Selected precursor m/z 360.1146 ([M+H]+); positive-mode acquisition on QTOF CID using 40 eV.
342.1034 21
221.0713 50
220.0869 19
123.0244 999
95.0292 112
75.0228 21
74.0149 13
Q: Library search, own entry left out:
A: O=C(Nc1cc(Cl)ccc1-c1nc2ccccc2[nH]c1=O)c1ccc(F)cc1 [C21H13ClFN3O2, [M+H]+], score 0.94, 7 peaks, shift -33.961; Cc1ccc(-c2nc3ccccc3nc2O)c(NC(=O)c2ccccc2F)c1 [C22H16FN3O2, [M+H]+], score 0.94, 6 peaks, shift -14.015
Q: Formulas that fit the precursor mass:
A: C21H14FN3O2 (+0.9 ppm), C13H24ClF2N3S2 (+1.4 ppm), C14H27Cl2NO3S (-4.3 ppm), C16H14F5N3O (+4.5 ppm), C14H19FN3O5P (+7.5 ppm); 95 CHNOPSFCl formulas within 10 ppm
Q: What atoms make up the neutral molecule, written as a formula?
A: C21H14FN3O2
Q: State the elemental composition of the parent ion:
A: C21H15FN3O2+
Q: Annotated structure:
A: O=C(Nc1ccccc1-c1nc2ccccc2[nH]c1=O)c1ccccc1F
Q: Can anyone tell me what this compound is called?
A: 2-fluoro-N-[2-(3-oxo-3,4-dihydroquinoxalin-2-yl)phenyl]benzamide
